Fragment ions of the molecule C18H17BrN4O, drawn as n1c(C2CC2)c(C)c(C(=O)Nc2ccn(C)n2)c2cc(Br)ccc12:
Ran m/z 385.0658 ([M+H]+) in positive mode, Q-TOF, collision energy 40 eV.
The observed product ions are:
Large | 262.0145 181.0890 261.0147 264.0207 385.0668 260.0076 245.9917
Medium | 124.0509 288.0017 180.0815 98.0717 244.9835
Collision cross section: 188.0
